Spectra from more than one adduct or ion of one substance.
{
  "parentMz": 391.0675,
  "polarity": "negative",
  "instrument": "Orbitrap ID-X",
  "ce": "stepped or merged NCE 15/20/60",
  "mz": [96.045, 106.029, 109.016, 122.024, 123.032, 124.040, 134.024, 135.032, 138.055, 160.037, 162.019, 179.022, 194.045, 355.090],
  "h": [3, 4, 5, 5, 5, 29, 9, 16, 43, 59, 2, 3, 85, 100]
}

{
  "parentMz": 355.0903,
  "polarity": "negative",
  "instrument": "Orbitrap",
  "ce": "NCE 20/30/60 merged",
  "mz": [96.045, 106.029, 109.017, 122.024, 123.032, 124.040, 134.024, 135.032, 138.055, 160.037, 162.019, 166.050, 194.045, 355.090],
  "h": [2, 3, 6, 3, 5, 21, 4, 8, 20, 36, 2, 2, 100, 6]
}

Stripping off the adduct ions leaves 356.0981 from 391.0675 as [M+Cl]-; 356.0976 from 355.0903 as [M-H]-.
Formula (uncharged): C16H15F3N2O4
Interpreted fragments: from the [M-H]- precursor, 194.045 C9H8NO4-; 160.037 C7H5F3N-; 138.055 C7H8NO2-; 135.032 C7H5NO2-; 124.040 C6H6NO2-
Structure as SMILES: COc1cn(CC(=O)Nc2cccc(C(F)(F)F)c2)c(CO)cc1=O
